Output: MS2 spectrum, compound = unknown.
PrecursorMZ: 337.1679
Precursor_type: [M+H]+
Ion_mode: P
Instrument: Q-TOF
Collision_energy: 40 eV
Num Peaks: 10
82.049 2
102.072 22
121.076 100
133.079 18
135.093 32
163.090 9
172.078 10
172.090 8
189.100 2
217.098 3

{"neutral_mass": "336.1598", "precursor_ion": "C16H22FN4O3+", "fragments": "135.093 C5H12FN2O+, 121.076 C7H9N2+, 102.072 C5H9FN+", "formula": "C16H21FN4O3", "rdbe": "8", "groups": "amide; lactam; secondary amine; pyridine; morpholine; pyrrolidine", "smiles": "CN1C(=O)COC(C(=O)NCC2CC(F)CN2)C1c1cccnc1", "name": "(2RS,3SR)-N-{[(2S,4S)-4-fluoropyrrolidin-2-yl]methyl}-4-methyl-5-oxo-3-(pyridin-3-yl)morpholine-2-carboxamide"}
